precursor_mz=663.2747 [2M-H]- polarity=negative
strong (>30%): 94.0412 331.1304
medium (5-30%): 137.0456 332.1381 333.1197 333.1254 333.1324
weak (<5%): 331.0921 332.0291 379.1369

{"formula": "C17H21ClN4O", "rdbe": "9", "smiles": "C1CCCC(C(=O)NC(C)c2nc[nH]n2)(c2cccc(Cl)c2)C1", "instrument": "Bruker timsTOF Pro 2", "collision_energy": "60 eV", "ccs": "253.2"}
